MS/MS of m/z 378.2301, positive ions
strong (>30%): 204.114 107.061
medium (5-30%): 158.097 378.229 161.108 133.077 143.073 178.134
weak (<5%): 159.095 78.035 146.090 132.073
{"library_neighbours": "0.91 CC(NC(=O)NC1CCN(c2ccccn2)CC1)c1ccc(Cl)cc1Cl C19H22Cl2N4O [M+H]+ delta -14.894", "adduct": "[M+H]+", "formula": "C22H27N5O", "precursor_ion": "C22H28N5O+", "fragments": "204.114 C11H14N3O+; 158.097 C11H12N+; 107.061 C6H7N2+", "smiles": "Cc1cccc2[nH]cc(CCNC(=O)NC3CCN(c4ccccn4)CC3)c12", "instrument": "Bruker timsTOF Pro 2", "collision_energy": "stepped 20/40/60 eV"}
